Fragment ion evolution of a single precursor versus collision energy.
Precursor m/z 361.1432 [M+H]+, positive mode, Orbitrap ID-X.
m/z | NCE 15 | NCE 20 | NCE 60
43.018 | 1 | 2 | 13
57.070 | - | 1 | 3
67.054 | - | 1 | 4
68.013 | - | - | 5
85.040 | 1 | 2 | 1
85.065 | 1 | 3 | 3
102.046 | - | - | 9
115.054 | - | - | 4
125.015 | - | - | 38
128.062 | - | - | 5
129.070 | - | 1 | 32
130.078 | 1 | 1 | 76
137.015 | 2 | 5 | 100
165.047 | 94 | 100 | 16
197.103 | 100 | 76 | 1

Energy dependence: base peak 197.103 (C8H13N4O2+) at low CE -> 137.015 (C8H6Cl+) at high CE.
FRAGMENTS	197.103 C8H13N4O2+, 165.047 C10H10Cl+, 137.015 C8H6Cl+, 130.078 C10H10+, 129.070 C10H9+, 125.015 C7H6Cl+, 43.018 C2H3O+
FORMULA	C18H21ClN4O2
SMILES	CC1(Cn2cc(C(=O)NC3(c4ccc(Cl)cc4)CCC3)nn2)COC1
